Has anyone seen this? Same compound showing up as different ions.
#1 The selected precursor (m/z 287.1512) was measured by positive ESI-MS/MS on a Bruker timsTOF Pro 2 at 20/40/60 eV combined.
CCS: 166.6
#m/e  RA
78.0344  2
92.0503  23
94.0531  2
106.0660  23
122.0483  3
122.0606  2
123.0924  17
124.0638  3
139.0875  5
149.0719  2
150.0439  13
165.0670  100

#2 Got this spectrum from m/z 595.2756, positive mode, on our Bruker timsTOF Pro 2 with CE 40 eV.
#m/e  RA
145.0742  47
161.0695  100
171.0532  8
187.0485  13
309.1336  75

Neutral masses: 286.1439 from 287.1512 as [M+H]+; 286.1432 from 595.2756 as [2M+Na]+.
Neutral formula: C15H18N4O2
For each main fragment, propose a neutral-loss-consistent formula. from the [M+H]+ precursor, 165.0670 C8H9N2O2+; 150.0439 C7H6N2O2+; 123.0924 C7H11N2+; 106.0660 C7H8N+; 92.0503 C6H6N+
So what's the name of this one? 3-(3-methoxy-6-methylpyridin-2-yl)-1-[1-(pyridin-2-yl)ethyl]urea
Structure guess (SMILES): COc1ccc(C)nc1NC(=O)NC(C)c1ccccn1
